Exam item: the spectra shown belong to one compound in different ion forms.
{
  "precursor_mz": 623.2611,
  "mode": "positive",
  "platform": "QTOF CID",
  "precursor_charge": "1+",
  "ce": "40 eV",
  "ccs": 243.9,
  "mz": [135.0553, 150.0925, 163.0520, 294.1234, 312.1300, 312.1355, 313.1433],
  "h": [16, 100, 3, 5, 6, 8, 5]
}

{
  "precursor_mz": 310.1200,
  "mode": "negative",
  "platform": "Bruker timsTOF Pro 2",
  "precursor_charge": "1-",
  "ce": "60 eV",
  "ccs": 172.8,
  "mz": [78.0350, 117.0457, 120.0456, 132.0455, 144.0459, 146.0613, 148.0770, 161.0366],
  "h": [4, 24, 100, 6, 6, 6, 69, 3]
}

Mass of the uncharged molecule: 311.1269 from 623.2611 as [2M+H]+; 311.1273 from 310.1200 as [M-H]-.
Assigned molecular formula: C17H17N3O3. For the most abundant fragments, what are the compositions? from the [2M+H]+ precursor, 312.1355 C17H18N3O3+, 294.1234 C17H16N3O2+, 163.0520 C8H7N2O2+, 150.0925 C9H12NO+, 135.0553 C7H7N2O+. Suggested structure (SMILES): O=C(NCC(=O)N1CCCc2cccc(O)c21)c1cccnc1.
